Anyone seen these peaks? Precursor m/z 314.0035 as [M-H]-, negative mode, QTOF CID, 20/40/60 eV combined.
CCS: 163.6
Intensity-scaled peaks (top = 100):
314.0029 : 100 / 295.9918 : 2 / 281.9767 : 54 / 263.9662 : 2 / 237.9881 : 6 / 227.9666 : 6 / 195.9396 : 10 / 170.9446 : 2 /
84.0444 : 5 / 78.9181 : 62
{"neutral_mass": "315.0106", "precursor_ion": "C12H13BrNO4-", "fragments": "281.9767 C11H9BrNO3-; 237.9881 C10H9BrNO-; 227.9666 C8H7BrNO2-; 195.9396 C7H3BrNO-; 78.9181 Br-", "neutral_losses": "CH4O (methanol) to 281.9767", "diagnostic_ions": "78.9181 = bromide", "formula": "C12H14BrNO4", "rdbe": "6", "groups": "carboxylic acid; amide; methoxy; benzene ring; aryl bromide", "smiles": "COc1cc(Br)ccc1C(=O)NCCCC(=O)O", "name": "4-[(4-bromo-2-methoxyphenyl)formamido]butanoic acid"}
